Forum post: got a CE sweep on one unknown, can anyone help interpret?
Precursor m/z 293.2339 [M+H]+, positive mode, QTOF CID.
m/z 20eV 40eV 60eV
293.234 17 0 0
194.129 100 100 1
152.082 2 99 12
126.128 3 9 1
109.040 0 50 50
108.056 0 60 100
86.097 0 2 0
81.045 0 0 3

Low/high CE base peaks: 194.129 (C10H16N3O+) / 108.056 (C5H6N3+).
Interpreted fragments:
194.129 C10H16N3O+; 152.082 C7H10N3O+; 109.040 C5H5N2O+; 108.056 C5H6N3+
Formula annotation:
C16H28N4O
What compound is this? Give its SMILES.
N(CCC)(CCN1CCCCCC1)C(=O)c1n[nH]cc1C
